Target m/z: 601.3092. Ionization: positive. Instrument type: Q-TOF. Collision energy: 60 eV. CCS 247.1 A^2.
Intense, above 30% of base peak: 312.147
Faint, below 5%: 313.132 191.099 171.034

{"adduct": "[2M+Na]+", "formula": "C16H20FN3O"}
